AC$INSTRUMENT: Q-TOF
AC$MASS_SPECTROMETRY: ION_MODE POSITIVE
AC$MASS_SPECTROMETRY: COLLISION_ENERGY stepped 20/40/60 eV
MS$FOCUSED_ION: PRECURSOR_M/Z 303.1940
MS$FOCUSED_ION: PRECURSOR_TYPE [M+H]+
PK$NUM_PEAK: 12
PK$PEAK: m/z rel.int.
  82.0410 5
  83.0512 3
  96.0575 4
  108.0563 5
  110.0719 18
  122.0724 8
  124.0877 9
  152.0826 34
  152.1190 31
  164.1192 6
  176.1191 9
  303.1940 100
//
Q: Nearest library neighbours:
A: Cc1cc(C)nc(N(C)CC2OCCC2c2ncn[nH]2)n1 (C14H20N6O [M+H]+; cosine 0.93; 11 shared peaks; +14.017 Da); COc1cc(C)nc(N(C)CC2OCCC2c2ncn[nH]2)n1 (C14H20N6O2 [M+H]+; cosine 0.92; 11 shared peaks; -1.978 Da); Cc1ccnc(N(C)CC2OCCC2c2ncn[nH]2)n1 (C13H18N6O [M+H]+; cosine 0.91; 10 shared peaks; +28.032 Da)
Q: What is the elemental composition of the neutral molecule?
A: C15H22N6O
Q: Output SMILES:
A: CCc1cc(C)nc(N(C)CC2OCCC2c2ncn[nH]2)n1
